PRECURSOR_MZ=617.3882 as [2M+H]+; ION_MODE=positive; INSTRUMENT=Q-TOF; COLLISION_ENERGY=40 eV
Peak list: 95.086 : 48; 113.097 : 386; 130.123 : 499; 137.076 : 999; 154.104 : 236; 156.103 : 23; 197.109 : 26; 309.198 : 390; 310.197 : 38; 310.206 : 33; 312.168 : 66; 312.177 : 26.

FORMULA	C17H25FN2O2
PRECURSOR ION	C34H51F2N4O4+
FRAGMENTS	137.076 C9H10F+, 130.123 C7H16NO+, 113.097 C7H13O+, 95.086 C7H11+
RDBE	6
SMILES	Cc1cc(CNC(=O)NC(C)C2CCOCC2)cc(C)c1F
